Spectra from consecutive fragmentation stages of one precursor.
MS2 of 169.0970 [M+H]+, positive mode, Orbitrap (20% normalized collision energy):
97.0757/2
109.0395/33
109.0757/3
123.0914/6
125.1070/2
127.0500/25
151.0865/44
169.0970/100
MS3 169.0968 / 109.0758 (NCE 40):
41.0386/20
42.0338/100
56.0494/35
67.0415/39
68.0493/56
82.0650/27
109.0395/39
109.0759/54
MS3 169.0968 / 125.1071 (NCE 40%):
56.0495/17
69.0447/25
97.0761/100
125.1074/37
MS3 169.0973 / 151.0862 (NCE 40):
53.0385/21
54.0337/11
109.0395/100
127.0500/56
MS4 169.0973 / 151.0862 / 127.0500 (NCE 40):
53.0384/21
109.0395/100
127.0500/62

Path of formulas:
C8H13N2O2+, minus C2H4O2 gives C6H9N2+
C8H13N2O2+, minus CO2 gives C7H13N2+
C8H13N2O2+, minus H2O gives C8H11N2O+
1. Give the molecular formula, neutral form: C8H12N2O2
2. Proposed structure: n1c(C(=O)O)cc(C)n1C(C)C
